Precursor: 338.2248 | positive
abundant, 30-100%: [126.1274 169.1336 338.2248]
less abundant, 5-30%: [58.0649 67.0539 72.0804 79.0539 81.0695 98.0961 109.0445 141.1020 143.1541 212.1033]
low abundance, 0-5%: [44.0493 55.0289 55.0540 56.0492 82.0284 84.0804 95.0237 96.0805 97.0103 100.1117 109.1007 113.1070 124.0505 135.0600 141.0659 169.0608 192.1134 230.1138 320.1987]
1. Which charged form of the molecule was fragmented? [M+H]+
2. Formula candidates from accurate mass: C15H29F2N3O3 (-0.5 ppm), C11H28FN9S (+0.8 ppm), C17H33ClFNO2 (-2.6 ppm), C18H28FN3O2 (+2.9 ppm), C18H31N3OS (-3.7 ppm); 9 CHNOPSFCl formulas within 5 ppm
3. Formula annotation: C18H28FN3O2
4. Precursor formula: C18H29FN3O2+
5. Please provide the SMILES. CCN1CCCCC1CNC(=O)NCC(CO)c1ccc(F)cc1
6. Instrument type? Orbitrap ID-X
7. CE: NCE 20/30/60 merged
